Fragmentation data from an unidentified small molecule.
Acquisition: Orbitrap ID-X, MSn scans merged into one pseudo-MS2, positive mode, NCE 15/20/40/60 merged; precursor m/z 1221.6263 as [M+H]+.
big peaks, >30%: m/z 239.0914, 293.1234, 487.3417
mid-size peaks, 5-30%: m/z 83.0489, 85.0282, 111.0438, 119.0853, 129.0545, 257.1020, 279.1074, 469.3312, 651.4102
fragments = 293.1234 C12H21O8+; 239.0914 C12H15O5+; 111.0438 C6H7O2+
formula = C59H96O26
groups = ester, alcohol, glycoside
smiles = OC1CC2(C)C(CCC3(C)C2CC=C2C4CC(C)(C)CCC4(C(=O)OC4OC(C)C(O)C(O)C4OC4OC(C)C(OC5OCC(O)C(OC6OC(C)C(O)C(O)C6O)C5O)C(O)C4O)C(O)CC23C)C(C)(CO)C1OC1OC(C)C(O)C(O)C1O
main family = Asteraceae
